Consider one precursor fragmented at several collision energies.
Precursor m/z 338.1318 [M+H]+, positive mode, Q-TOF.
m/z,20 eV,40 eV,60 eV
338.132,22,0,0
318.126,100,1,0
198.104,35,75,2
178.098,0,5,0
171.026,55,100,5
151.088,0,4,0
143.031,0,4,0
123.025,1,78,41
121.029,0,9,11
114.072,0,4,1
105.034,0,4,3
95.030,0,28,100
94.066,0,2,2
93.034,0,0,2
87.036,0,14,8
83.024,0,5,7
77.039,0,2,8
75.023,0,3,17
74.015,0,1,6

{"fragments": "318.126 C16H17FN3O3+, 171.026 C8H5F2O2+, 75.023 C6H3+", "formula": "C16H17F2N3O3", "name": "1-[2-(difluoromethoxy)benzoyl]-4-(3-methyl-1,2,4-oxadiazol-5-yl)piperidine", "smiles": "Cc1noc(C2CCN(C(=O)c3ccccc3OC(F)F)CC2)n1"}
